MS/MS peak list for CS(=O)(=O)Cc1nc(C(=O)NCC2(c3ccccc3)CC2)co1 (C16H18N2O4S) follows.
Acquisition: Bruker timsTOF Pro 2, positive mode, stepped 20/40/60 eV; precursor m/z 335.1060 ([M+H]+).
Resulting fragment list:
++ [5-30%]: 116.0629 [C9H8+],129.0704 [C10H9+],335.1069 [C16H19N2O4S+]
+++ [30-100%]: 91.0552 [C7H7+],109.0168 [C5H3NO2+],131.0865 [C10H11+],188.0018 [C6H6NO4S+],205.0283
Collision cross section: 182.3
